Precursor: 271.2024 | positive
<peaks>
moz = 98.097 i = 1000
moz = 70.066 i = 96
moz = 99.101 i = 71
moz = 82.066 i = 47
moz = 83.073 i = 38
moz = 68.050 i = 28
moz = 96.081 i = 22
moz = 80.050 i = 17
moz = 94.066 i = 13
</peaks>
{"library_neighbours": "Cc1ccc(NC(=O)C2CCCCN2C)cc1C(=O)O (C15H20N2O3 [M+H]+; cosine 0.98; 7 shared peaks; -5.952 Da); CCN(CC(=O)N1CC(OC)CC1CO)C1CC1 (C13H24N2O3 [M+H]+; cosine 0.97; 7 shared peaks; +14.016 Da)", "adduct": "[M+H]+", "candidate_formulas": "C14H26N2O3 (+2.9 ppm), C12H23FN6 (-6.3 ppm), C14H26F4 (-7.2 ppm), C7H23FN8O2 (+8.6 ppm)", "formula": "C14H26N2O3", "smiles": "CCN(CC(=O)N1CC(OC)CC1COC)C1CC1", "name": "2-[cyclopropyl(ethyl)amino]-1-[(2S,4S)-4-methoxy-2-(methoxymethyl)pyrrolidin-1-yl]ethan-1-one", "instrument": "Bruker timsTOF Pro 2", "collision_energy": "60 eV", "ccs": "162.7"}
